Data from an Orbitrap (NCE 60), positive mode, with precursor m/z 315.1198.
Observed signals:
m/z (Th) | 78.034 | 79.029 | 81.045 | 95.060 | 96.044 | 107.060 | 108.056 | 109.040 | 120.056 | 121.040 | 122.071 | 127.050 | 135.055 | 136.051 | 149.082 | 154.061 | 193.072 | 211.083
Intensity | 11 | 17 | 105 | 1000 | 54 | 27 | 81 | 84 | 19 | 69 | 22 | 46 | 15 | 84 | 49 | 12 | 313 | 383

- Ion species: [M+H]+
- Identify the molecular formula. C14H14N6O3
- Substructure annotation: amide, pyridine, imidazole, pyrimidine
- Connectivity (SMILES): Cn1c(=O)c2c(ncn2CC(=O)Nc2ccncc2)n(C)c1=O
